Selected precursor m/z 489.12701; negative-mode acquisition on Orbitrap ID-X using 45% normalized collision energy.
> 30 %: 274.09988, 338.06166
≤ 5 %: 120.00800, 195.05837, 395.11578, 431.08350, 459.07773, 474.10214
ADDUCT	[M-H]-
CANDIDATE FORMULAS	C22H26N4O5S2 (-0.4 ppm), C17H27ClN8O3S2 (+1.4 ppm), C22H24ClFN6O2S (-2.3 ppm), C11H27F4N8O3PS2 (+4.4 ppm); 219 CHNOPSFCl formulas within 5 ppm
FORMULA	C22H26N4O5S2
CLASS	Benzenoids > Benzene and substituted derivatives > Sulfanilides
GROUPS	amide; methoxy; aniline nitrogen; sulfonamide; benzene ring; pyrrolidine; thiazole
SMILES	COc1ccc(NS(=O)(=O)c2cc(-c3nc(C)c(C(=O)N4CCCC4)s3)n(C)c2)c(OC)c1
